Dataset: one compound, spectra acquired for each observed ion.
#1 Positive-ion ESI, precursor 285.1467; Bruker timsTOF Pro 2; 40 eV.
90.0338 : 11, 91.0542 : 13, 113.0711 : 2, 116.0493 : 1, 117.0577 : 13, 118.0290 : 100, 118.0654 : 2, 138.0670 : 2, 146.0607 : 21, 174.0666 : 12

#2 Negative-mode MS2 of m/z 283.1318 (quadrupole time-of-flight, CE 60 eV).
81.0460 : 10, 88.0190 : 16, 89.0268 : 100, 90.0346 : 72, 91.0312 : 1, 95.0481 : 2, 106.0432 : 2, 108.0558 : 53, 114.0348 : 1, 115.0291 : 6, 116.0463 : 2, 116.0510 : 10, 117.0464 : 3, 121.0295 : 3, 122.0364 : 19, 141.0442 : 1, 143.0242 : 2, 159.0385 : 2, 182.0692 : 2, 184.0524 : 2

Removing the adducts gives 284.1394 from 285.1467 as [M+H]+; 284.1391 from 283.1318 as [M-H]-.
formula: C14H16N6O
fragments: from the [M+H]+ precursor, 174.0666 C9H8N3O+
name: N-(1,3-dimethyl-1H-pyrazol-5-yl)-1-ethyl-1H-1,2,3-benzotriazole-5-carboxamide
smiles: n1(C)nc(C)cc1NC(=O)c1ccc2c(c1)nnn2CC
